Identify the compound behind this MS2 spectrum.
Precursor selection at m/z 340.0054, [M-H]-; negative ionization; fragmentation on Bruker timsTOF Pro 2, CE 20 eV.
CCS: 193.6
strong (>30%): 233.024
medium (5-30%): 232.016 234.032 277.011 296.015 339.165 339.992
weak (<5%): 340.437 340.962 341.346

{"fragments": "296.015 C13H11ClNO3S-; 234.032 C12H9ClNO2-; 232.016 C12H7ClNO2-", "formula": "C14H12ClNO5S", "rdbe": "9", "smiles": "CS(=O)Cc1cc(NC(=O)c2cc(C(=O)O)co2)ccc1Cl", "name": "5-{[4-chloro-3-(methanesulfinylmethyl)phenyl]carbamoyl}furan-3-carboxylic acid"}
